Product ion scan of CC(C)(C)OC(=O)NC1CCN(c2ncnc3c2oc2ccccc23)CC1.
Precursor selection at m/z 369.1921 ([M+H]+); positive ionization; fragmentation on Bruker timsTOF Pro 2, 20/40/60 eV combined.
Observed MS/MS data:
171.0557(19)
186.0668(3)
198.0665(61)
224.0824(3)
252.1138(11)
269.1408(85)
295.1197(7)
313.1311(100)
369.1932(34)
Ion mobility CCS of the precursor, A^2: 196.8
